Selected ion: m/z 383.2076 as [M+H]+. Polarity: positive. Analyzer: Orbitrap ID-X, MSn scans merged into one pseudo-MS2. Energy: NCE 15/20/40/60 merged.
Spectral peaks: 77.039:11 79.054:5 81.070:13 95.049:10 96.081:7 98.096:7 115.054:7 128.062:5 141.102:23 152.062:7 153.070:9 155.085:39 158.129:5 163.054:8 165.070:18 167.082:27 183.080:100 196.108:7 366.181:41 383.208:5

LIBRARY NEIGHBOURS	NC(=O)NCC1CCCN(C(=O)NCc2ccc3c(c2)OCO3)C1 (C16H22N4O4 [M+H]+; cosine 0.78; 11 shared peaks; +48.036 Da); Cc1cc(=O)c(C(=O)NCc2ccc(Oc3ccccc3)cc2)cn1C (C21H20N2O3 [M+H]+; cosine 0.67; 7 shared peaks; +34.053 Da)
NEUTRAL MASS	382.2005
FORMULA	C21H26N4O3
FRAGMENTS	366.181 C21H24N3O3+, 183.080 C13H11O+, 155.085 C12H11+
RDBE	11
SMILES	NC(=O)NCC1CCCN(C(=O)NCc2ccccc2Oc2ccccc2)C1
